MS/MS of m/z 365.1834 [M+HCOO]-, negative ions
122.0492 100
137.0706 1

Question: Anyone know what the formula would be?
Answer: C16H24N4O3
Question: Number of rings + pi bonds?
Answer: 7
Question: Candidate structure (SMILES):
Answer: COc1ncc(C)cc1NC(=O)NCC1CCN(C(C)=O)CC1
Question: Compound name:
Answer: 1-[(1-acetylpiperidin-4-yl)methyl]-3-(2-methoxy-5-methylpyridin-3-yl)urea
Question: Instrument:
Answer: Bruker timsTOF Pro 2
Question: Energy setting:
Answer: 60 eV
Question: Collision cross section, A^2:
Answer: 196.8
